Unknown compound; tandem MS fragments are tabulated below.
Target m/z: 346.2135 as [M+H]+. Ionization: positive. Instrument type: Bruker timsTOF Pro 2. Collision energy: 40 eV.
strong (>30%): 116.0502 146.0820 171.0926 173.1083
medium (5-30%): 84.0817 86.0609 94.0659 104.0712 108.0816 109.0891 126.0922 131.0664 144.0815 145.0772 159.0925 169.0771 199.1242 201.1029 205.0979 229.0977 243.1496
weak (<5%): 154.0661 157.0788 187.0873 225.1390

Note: [M+H]+ assumed; M = 346.2135 - 1.0073 = 345.2062 Da.
Candidate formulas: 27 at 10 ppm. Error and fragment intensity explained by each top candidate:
C19H27N3O3 +2.8 ppm, 98%
C9H25F2N9O3 +4.0 ppm, 67%
C17H24FN7 -4.3 ppm, 71%
Second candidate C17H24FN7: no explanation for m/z 104.0712. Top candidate C19H27N3O3: C4H10NO2+.
Result: C19H27N3O3 explains the most MS/MS signal at +2.8 ppm, RDBE 8.
Formulas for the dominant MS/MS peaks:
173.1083 C11H13N2+, loss of C8H15NO3
171.0926 C11H11N2+, loss of C8H17NO3
146.0820 C6H12NO3+, loss of C13H16N2
126.0922 C7H12NO+, loss of C12H16N2O2
116.0502 C8H6N+, loss of C11H22N2O3
104.0712 C4H10NO2+, loss of C15H18N2O
84.0817 C5H10N+, loss of C14H18N2O3
Fragment-to-structure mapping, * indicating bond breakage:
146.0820 *OC(*)COCC(=O)N(C)C
116.0502 *Cc1ccccc1C#N
104.0712 *OCC(=O)N(C)C
We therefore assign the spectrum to CN(C)C(=O)COCC1CN(Cc2ccccc2C#N)CC(C)(C)O1, a compound of formula C19H27N3O3.
